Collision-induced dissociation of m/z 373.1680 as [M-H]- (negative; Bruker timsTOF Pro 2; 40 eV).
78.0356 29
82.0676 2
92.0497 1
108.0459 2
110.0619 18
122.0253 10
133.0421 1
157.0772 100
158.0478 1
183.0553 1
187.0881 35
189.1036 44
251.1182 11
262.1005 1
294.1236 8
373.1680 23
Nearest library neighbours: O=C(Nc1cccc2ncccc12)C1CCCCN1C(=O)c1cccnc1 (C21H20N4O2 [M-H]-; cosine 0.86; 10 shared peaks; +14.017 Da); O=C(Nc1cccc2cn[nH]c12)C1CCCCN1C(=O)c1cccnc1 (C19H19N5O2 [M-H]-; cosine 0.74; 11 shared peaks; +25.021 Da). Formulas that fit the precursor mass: C22H22N4O2 (+2.7 ppm), C16H24F2N4O4 (-3.4 ppm), C27H22N2 (-8.1 ppm); 81 CHNOPSFCl formulas within 10 ppm. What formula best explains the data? C22H22N4O2. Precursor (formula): C22H21N4O2-. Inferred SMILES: Cc1ccc(NC(=O)C2CCCCN2C(=O)c2cccnc2)c2cccnc12.
